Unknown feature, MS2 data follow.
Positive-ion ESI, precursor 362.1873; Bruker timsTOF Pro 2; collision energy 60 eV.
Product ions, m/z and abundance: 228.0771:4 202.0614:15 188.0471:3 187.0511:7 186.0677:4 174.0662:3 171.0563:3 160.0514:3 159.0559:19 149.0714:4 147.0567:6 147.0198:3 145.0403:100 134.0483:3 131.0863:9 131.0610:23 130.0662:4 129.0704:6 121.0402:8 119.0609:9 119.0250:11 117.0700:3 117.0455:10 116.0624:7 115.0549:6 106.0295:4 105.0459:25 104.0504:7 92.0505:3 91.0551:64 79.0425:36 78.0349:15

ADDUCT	[M+H]+
FORMULA	C22H23N3O2
NAME	N-[(1-benzylcyclobutyl)methyl]-5-methyl-3-(pyridin-3-yl)-1,2-oxazole-4-carboxamide
SMILES	Cc1onc(-c2cccnc2)c1C(=O)NCC1(Cc2ccccc2)CCC1
